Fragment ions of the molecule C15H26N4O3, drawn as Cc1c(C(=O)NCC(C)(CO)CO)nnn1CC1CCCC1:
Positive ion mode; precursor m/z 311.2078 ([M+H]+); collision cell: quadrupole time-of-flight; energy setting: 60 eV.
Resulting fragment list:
110.0356 26 C4H4N3O+
83.0861 100 C6H11+
83.0610 22
83.0131 16 C4H3O2+
82.0291 12 C4H4NO+
81.0704 11 C6H9+
79.0547 14
77.0391 11
